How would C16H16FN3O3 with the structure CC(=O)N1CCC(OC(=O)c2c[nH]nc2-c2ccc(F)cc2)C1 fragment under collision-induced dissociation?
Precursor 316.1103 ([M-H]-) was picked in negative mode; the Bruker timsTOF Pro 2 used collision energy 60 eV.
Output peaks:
mass_to_charge = np.array([65.9987,66.0012,72.0463,100.0413,100.0466,113.0386,120.0253,131.0332,132.0379,133.0459,159.0241,161.0525])
h = np.array([11,3,7,17,3,4,3,4,22,43,6,100])
label = ["","","C3H6NO-","C4H6NO2-","","","","","","","","C9H6FN2-"]
Ion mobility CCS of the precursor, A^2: 177.6
